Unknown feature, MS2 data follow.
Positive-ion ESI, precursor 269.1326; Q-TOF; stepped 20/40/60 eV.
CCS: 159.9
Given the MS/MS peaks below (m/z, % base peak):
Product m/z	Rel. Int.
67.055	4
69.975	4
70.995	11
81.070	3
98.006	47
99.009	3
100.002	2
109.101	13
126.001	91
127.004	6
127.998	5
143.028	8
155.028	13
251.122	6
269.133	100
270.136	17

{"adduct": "[M+H]+", "formula": "C13H20N2O2S", "smiles": "C(=O)(c1cc(C)sn1)N1CCCC(CCO)CC1"}
